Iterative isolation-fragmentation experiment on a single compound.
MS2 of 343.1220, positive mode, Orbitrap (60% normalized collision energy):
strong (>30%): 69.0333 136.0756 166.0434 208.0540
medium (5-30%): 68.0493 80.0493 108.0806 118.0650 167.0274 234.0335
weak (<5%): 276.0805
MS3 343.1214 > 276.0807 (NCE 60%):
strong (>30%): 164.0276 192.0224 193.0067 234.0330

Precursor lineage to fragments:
C17H19N4O2S+ -(C4H5N)-> C13H14N3O2S+
adduct: [M+H]+
formula: C17H18N4O2S
smiles: CC(=O)Nc1ccc2nc(NC(=O)CCCn3cccc3)sc2c1
